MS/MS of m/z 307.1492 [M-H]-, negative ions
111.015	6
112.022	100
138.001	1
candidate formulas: C16H24N2O2S (+2.0 ppm), C21H21FO (-3.8 ppm), C14H26FO4P (+3.9 ppm); 28 CHNOPSFCl formulas within 10 ppm
formula: C16H24N2O2S
fragments: 112.022 C5H6NS-, 111.015 C5H5NS-
groups: urea; thiophene
name: 3-{3-ethoxyspiro[3.4]octan-1-yl}-1-(4-methylthiophen-3-yl)urea
smiles: CCOC1CC(NC(=O)Nc2cscc2C)C12CCCC2
instrument: Bruker timsTOF Pro 2
collision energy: 40 eV
ccs: 180.9
